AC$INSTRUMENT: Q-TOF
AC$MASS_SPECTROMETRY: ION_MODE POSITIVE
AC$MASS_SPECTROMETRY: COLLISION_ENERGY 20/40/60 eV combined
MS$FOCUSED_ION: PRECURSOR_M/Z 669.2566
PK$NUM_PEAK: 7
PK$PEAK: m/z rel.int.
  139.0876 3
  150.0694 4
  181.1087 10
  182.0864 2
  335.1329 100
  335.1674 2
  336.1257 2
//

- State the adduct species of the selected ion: [2M+H]+
- Empirical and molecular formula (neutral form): C16H16F2N4O2
- Detected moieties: amide, benzene ring, pyrrolidine, pyrimidine, aryl fluoride
- Which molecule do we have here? 1-[3-(2-amino-6-hydroxypyrimidin-4-yl)pyrrolidin-1-yl]-2-(2,3-difluorophenyl)ethan-1-one
- In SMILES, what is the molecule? Nc1nc(O)cc(C2CCN(C(=O)Cc3cccc(F)c3F)C2)n1
